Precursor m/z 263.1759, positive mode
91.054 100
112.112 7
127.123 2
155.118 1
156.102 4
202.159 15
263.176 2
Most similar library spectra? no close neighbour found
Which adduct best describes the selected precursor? [M+H]+
Candidate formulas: C15H22N2O2 (+1.9 ppm), C12H23FN2O3 (-2.5 ppm), C13H27O3P (-4.4 ppm); 4 CHNOPSFCl formulas within 5 ppm
Neutral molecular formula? C15H22N2O2
Which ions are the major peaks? 202.159 C14H20N+, 156.102 C8H14NO2+, 112.112 C7H14N+, 91.054 C7H7+
Are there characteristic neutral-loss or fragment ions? 91.054 = benzyl/tropylium
Give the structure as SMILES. CC1(C)CC(N)CN(C(=O)OCc2ccccc2)C1
MS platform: Orbitrap ID-X
Collision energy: NCE 30%
